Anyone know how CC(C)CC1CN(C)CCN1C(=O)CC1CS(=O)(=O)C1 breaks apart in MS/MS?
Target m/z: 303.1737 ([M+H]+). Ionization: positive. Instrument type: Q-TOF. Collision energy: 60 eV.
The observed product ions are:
82.0665:0.24 = C5H8N+
83.0867:0.21 = C6H11+
86.0610:0.16 = C4H8NO+
96.0817:0.17 = C6H10N+
97.0769:0.20 = C5H9N2+
98.0850:0.81 = C5H10N2+
99.0927:0.50 = C5H11N2+
114.1287:0.53 = C7H16N+
124.0767:1.00 = C7H10NO+
126.0921:0.15 = C7H12NO+
126.1286:0.17 = C8H16N+
Collision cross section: 170.2
